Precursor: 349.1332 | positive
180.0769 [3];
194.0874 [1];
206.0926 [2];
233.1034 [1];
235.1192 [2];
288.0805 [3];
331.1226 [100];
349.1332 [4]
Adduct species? [M+H]+. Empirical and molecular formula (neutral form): C16H20N4O3S. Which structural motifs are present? amide, alcohol, tertiary amine, piperazine, thiophene. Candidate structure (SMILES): C(=O)(c1ccc(=O)n(C)n1)N1CCN(CC(O)c2cccs2)CC1. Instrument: Orbitrap ID-X. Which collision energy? NCE 20%.
